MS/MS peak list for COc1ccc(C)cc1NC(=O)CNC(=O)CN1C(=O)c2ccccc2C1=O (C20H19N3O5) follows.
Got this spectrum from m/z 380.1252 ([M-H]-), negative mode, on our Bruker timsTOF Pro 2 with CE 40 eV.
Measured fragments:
ProductMz: 105.034,133.030,146.025,148.041,160.042,178.073,193.097,219.080
Height: 0.07,0.07,0.86,1.00,0.09,0.08,0.73,0.13
label: C7H5O-,C8H5O2-,C8H4NO2-,C8H6NO2-,C9H6NO2-,-,-,-
CCS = 200.7
